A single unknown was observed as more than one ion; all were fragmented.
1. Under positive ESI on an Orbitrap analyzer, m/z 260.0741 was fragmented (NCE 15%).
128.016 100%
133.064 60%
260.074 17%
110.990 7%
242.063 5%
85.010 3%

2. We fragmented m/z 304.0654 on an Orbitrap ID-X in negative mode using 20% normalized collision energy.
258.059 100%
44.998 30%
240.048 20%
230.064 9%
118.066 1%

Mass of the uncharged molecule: 259.0668 from 260.0741 as [M+H]+; 259.0672 from 304.0654 as [M+HCOO]-.
Formula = C14H13NO2S
Fragments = from the [M+H]+ precursor, 242.063 C14H12NOS+; 133.064 C9H9O+; 128.016 C5H6NOS+; 110.990 C5H3OS+
Smiles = O=C(NC1c2ccccc2CC1O)c1ccsc1
